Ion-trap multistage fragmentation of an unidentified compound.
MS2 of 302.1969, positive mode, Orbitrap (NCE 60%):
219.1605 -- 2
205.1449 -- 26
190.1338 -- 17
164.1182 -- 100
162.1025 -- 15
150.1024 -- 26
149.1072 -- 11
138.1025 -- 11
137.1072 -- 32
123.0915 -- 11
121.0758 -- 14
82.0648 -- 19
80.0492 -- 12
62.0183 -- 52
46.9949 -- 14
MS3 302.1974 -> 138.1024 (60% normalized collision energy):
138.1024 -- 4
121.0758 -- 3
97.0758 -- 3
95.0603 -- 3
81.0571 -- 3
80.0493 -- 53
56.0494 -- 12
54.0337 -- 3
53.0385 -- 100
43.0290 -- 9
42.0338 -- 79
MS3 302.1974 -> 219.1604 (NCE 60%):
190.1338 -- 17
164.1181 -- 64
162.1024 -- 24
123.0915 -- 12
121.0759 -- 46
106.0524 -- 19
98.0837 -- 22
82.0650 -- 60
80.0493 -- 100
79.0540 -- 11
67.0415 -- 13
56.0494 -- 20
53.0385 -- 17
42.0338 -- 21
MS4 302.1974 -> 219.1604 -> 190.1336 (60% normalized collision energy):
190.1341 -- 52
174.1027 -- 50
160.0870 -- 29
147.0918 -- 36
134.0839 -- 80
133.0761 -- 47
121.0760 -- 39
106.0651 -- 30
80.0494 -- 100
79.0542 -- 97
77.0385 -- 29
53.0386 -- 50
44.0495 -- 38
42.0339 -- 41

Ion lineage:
C16H24N5O+ -(C9H12N2O)-> C7H12N3+
C16H24N5O+ -(C4H5NO)-> C12H19N4+ -(CH3N)-> C11H16N3+
Q: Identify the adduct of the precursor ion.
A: [M+H]+
Q: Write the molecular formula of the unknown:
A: C16H23N5O
Q: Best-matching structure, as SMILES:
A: Cc1nc(C)c(C)c(N2CCN(Cc3cc(C)on3)CC2)n1
